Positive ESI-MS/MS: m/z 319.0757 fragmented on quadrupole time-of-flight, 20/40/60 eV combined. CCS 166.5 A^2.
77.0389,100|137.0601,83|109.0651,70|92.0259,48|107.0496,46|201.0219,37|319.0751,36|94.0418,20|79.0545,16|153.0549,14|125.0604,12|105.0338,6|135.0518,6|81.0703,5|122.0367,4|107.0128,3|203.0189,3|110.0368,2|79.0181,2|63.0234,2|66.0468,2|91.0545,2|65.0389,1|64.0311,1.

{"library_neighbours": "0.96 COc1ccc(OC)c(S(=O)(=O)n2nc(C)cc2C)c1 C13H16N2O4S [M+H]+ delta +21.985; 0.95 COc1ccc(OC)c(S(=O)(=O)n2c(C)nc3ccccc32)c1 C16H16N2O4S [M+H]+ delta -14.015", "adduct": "[M+H]+", "neutral_mass": "318.0674", "formula": "C15H14N2O4S", "diagnostic_ions": "77.0389 = phenyl", "rdbe": "10", "groups": "methoxy, benzene ring, imidazole", "smiles": "COc1ccc(OC)c(S(=O)(=O)n2cnc3ccccc32)c1"}
